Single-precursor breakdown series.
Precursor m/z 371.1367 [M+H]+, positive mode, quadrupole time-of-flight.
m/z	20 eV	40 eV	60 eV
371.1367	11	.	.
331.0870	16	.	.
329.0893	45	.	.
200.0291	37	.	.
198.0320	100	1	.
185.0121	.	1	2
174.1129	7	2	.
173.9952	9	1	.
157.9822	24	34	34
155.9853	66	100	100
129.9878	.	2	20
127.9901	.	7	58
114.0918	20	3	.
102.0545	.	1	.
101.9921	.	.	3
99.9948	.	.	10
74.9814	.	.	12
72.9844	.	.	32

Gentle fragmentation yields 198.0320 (C9H9ClNO2+) as the main ion, while stronger fragmentation makes 155.9853 (C6H3ClNO2+) the main ion.
fragments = 329.0893 C14H18ClN2O5+; 198.0320 C9H9ClNO2+; 155.9853 C6H3ClNO2+; 127.9901 C5H3ClNO+; 114.0918 C6H12NO+; 99.9948 C4H3ClN+
formula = C17H23ClN2O5
smiles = CC(C)Oc1ncc(C(=O)N(CCC(=O)O)C2CCOCC2)cc1Cl
